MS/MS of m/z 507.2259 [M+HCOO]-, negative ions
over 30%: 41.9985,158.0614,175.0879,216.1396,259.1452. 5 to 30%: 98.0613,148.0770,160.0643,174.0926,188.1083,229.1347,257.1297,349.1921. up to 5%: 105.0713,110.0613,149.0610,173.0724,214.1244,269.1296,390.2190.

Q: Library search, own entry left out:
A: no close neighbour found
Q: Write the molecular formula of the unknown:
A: C26H30N4O4
Q: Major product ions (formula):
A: 349.1921 C22H25N2O2-; 259.1452 C15H19N2O2-; 216.1396 C14H18NO-; 188.1083 C12H14NO-; 175.0879 C10H11N2O-; 158.0614 C10H8NO-; 148.0770 C9H10NO-; 41.9985 CNO-
Q: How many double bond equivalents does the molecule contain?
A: 14
Q: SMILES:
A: C1(C)(c2cccc(CNC(=O)C3CCCN(C(=O)c4cc(C)cc(C)c4)C3)c2)NC(=O)NC1=O
Q: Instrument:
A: Orbitrap ID-X
Q: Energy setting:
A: 60% (normalized)
